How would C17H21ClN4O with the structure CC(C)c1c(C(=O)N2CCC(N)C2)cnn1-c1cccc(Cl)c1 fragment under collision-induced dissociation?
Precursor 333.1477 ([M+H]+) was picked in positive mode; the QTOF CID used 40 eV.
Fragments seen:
LARGE, > 30 %: [247.064]
MEDIUM, 5–30 %: [197.072	219.069	231.033	232.040]
SMALL, ≤ 5 %: [178.043	191.039	192.058	203.038	211.088	229.053]
